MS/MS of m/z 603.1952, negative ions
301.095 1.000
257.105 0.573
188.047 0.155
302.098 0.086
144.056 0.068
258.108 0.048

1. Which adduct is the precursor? [2M-H]-
2. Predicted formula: C14H14N4O4
3. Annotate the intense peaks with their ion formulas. 301.095 C14H13N4O4-; 257.105 C13H13N4O2-; 144.056 C8H6N3-
4. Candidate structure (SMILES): O=C(O)C1COCCN1C(=O)c1cccc(-c2ncn[nH]2)c1
5. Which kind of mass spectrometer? Bruker timsTOF Pro 2
6. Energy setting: 20/40/60 eV combined
7. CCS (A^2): 223.7
